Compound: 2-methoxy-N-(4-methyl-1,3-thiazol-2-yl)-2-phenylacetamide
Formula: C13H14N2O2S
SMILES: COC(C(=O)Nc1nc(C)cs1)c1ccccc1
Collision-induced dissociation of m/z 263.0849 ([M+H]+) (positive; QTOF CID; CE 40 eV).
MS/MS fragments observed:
73.011,15% 91.055,5% 98.007,4% 104.050,12% 121.066,8% 125.017,38% 135.027,7% 176.054,69% 203.064,100%
Collision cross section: 160.1
